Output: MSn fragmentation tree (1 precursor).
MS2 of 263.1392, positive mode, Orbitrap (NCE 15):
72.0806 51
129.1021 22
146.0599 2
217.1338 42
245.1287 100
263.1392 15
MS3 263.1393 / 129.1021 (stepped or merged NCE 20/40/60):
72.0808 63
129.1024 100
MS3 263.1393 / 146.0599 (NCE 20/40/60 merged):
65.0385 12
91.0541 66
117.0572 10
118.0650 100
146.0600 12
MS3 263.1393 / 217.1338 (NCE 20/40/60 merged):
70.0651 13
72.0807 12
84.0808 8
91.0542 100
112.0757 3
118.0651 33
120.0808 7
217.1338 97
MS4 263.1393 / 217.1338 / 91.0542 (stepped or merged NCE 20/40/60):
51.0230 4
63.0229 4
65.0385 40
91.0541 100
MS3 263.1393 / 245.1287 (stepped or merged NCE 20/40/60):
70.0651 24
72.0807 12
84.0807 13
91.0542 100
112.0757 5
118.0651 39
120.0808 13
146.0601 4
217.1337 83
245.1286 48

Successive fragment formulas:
C14H19N2O3+, minus C8H6O2 gives C6H13N2O+
C14H19N2O3+, minus C5H11NO2 gives C9H8NO+
C14H19N2O3+, minus CH2O2 gives C13H17N2O+, minus C6H10N2O gives C7H7+
C14H19N2O3+, minus H2O gives C14H17N2O2+
Adduct	[M+H]+
Formula	C14H18N2O3
Smiles	O=C(NCC(=O)N1CCCC1)C(O)c1ccccc1
